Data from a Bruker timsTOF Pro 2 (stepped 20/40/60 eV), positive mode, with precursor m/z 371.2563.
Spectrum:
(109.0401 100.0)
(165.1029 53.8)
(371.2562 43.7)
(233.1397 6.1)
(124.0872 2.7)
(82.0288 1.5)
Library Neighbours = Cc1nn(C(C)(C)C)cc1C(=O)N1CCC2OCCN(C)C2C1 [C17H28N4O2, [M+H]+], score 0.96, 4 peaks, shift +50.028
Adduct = [M+H]+
Candidate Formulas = C12H32ClFN10 (+1.7 ppm), C20H30N6O (+2.5 ppm), C14H32F2N6O3 (-3.7 ppm), C22H36F2S (-4.2 ppm), C14H35FN6O2S (-9.7 ppm); 27 CHNOPSFCl formulas within 10 ppm
Formula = C20H30N6O
Fragments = 233.1397 C12H17N4O+; 165.1029 C9H13N2O+; 109.0401 C5H5N2O+
Smiles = CCC(C)n1ncc(C(=O)N2CCC(N(C)c3ccc(C)nn3)CC2)c1C
